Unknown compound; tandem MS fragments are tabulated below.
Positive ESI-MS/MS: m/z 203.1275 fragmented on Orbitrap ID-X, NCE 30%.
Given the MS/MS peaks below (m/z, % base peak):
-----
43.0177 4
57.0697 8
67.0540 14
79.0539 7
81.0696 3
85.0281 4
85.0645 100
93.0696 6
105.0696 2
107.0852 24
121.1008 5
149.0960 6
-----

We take [M+H]+, so the intact neutral weighs 203.1275 - 1.0073 = 202.1202 Da.
Just C10H18O4 matches inside 5 ppm; mass error -1.4 ppm, RDBE 2.
Fragment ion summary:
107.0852 C8H11+, loss of C2H8O4
85.0645 C5H9O+, loss of C5H10O3
79.0539 C6H7+, loss of C4H12O4
67.0540 C5H7+, loss of C5H12O4
57.0697 C4H9+, loss of C6H10O4; butyl cation
Match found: C10H18O4 / CC(O)CCC(O)CC1CCC(=O)O1
What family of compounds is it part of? Fatty alcohols
